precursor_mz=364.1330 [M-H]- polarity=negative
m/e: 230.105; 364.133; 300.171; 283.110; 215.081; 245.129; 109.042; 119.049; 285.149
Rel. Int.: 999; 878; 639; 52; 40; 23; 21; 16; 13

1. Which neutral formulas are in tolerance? C17H23N3O4S (-1.8 ppm), C8H19F4N9OS (+9.1 ppm), C15H20ClN7O2 (+9.8 ppm); 82 CHNOPSFCl formulas within 10 ppm
2. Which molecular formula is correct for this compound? C17H23N3O4S
3. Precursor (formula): C17H22N3O4S-
4. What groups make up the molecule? methoxy, tertiary amine, sulfonamide, benzene ring, pyrrolidine
5. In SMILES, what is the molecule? COc1ccc(C(CNS(=O)(=O)Cc2ccon2)N2CCCC2)cc1
6. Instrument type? Bruker timsTOF Pro 2
7. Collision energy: 20 eV
8. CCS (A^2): 190.1
